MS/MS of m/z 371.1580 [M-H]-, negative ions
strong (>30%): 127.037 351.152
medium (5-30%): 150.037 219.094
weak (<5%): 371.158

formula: C21H22F2N2O2
fragments: 351.152 C21H20FN2O2-, 219.094 C12H12FN2O-, 127.037 C7H5F2-
groups: amide, benzene ring, pyrrolidine, aryl fluoride
smiles: O=C(Cc1cccc(F)c1F)NC1CCN(C(=O)CCc2ccccc2)C1
instrument: Bruker timsTOF Pro 2
collision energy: 20 eV
ccs: 193.2
